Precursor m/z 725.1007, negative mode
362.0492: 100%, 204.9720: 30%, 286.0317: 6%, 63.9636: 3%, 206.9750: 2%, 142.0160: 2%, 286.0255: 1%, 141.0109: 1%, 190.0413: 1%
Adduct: [2M-H]-
Formula: C14H18ClNO6S
Name: 1-(4-chloro-2-methoxybenzenesulfonyl)-2-(methoxymethyl)pyrrolidine-2-carboxylic acid
Smiles: COCC1(C(=O)O)CCCN1S(=O)(=O)c1ccc(Cl)cc1OC
Instrument: Bruker timsTOF Pro 2
Collision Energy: stepped 20/40/60 eV
Ccs: 240.1
